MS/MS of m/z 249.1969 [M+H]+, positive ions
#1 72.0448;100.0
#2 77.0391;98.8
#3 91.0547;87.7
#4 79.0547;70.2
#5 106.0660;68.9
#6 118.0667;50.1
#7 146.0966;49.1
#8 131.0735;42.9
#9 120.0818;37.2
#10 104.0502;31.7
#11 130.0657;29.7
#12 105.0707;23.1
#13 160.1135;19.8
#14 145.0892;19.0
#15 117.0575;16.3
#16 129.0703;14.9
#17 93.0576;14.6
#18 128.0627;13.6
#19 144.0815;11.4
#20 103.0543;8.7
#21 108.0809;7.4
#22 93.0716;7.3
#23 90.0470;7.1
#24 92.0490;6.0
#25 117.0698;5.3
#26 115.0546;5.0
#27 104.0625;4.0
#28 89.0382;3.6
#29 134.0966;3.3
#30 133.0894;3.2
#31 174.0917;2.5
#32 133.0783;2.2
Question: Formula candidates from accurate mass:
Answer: C15H24N2O (+3.1 ppm), C13H29O2P (-3.6 ppm), C14H29ClO (-4.3 ppm), C8H21FN8 (+9.3 ppm); 5 CHNOPSFCl formulas within 10 ppm
Question: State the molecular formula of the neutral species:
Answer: C15H24N2O
Question: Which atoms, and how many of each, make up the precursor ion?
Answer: C15H25N2O+
Question: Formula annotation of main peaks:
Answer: 91.0547 C7H7+; 77.0391 C6H5+; 72.0448 C3H6NO+
Question: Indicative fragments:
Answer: 77.0391 = phenyl
Question: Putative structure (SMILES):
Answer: Cc1c(NCC(C)(C)C)cccc1C(=O)N(C)C
Question: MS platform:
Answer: Bruker timsTOF Pro 2
Question: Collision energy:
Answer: 60 eV
Question: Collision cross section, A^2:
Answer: 166.4
